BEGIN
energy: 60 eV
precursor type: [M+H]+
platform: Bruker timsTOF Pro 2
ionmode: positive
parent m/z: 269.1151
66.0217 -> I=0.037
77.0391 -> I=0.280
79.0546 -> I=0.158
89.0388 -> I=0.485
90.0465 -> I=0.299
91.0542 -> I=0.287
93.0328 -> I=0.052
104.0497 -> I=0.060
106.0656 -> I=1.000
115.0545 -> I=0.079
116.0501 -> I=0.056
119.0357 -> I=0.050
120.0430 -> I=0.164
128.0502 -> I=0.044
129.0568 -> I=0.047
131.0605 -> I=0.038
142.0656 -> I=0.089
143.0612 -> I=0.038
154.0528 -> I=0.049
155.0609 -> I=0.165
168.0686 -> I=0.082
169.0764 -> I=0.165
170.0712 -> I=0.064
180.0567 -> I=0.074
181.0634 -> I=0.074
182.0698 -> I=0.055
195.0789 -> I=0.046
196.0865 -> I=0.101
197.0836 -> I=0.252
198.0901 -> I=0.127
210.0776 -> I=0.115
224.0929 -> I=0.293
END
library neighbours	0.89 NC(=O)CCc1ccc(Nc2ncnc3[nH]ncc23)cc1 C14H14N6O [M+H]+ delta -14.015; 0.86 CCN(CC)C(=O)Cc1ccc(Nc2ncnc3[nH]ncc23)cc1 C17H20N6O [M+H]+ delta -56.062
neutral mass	268.1073
formula	C13H12N6O
diagnostic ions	91.0542 = benzyl/tropylium, 77.0391 = phenyl
groups	amide, aniline nitrogen, benzene ring, pyrazole, pyrimidine
smiles	NC(=O)Cc1ccc(Nc2ncnc3[nH]ncc23)cc1
